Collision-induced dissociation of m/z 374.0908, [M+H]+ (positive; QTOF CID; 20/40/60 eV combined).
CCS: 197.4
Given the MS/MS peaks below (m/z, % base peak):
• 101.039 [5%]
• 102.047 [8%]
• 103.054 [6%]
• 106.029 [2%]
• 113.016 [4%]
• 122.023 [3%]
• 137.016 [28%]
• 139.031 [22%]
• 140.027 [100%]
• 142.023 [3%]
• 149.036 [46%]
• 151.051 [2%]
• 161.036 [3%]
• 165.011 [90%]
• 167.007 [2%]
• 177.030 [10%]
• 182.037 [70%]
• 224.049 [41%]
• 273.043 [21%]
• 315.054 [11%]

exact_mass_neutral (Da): 373.0829
List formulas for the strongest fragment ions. 315.054 C16H12ClN2O3+; 182.037 C9H9ClNO+; 177.030 C8H5N2O3+; 165.011 C9H6ClO+; 140.027 C7H7ClN+; 139.031 C8H8Cl+; 137.016 C8H6Cl+; 102.047 C8H6+
Which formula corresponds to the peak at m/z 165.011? C9H6ClO+
Neutral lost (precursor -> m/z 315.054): C2H5NO
Provide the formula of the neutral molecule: C18H16ClN3O4
Which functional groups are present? amide; benzene ring; aryl chloride
Compound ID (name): 3-(4-chlorophenyl)-3-acetamido-N-(2-oxo-2,3-dihydro-1,3-benzoxazol-5-yl)propanamide
Tentative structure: CC(=O)NC(CC(=O)Nc1ccc2oc(=O)[nH]c2c1)c1ccc(Cl)cc1
